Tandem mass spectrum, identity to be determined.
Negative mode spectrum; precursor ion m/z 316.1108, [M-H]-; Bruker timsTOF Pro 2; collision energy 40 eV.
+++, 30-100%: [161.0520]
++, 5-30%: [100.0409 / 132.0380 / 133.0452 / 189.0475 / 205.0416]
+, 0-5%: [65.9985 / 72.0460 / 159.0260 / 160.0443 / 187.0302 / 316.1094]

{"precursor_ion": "C16H15FN3O3-", "fragments": "205.0416 C10H6FN2O2-, 189.0475 C10H6FN2O-, 161.0520 C9H6FN2-, 100.0409 C4H6NO2-", "formula": "C16H16FN3O3", "rdbe": "10", "groups": "ester, amide, benzene ring, pyrrolidine, pyrazole, aryl fluoride", "smiles": "CC(=O)N1CCC(OC(=O)c2c[nH]nc2-c2ccc(F)cc2)C1"}
